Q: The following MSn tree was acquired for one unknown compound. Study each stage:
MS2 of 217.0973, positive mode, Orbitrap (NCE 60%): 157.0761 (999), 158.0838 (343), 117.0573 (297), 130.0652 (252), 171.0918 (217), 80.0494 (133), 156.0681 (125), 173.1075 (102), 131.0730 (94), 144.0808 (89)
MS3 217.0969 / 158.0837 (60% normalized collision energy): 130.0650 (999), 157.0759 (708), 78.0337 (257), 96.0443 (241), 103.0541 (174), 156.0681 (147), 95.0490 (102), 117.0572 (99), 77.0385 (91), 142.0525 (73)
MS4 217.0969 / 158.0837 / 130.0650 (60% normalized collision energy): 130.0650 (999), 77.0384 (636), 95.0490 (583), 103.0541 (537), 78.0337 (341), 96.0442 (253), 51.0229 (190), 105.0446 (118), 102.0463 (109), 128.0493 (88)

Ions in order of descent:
C12H13N2O2+, minus C2H3O2 gives C10H10N2+, minus CH2N gives C9H8N+
1. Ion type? [M+H]+
2. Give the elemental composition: C12H12N2O2
3. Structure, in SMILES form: Cc1cc(C(=O)O)c(C)n1-c1cccnc1
4. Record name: 2,5-dimethyl-1-(pyridin-3-yl)-1H-pyrrole-3-carboxylic acid
